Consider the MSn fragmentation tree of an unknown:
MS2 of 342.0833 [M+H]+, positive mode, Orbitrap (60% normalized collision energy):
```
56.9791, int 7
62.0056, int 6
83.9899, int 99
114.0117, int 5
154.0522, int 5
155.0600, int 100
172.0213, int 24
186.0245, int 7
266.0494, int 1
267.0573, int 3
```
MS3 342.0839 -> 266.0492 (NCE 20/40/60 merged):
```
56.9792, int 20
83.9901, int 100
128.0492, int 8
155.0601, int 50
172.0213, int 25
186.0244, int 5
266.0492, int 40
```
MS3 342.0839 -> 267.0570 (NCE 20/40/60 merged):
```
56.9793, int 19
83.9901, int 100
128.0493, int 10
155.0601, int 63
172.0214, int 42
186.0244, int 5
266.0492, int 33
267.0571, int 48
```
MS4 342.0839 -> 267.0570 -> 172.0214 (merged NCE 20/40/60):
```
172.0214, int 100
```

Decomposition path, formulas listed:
C16H16N5S2+ -(C3H8S)-> C13H8N5S+
C16H16N5S2+ -(C3H7S)-> C13H9N5S+
Formula: C16H15N5S2
Smiles: CC(C)SCc1nnc2sc(-c3cccc4cccnc34)nn12
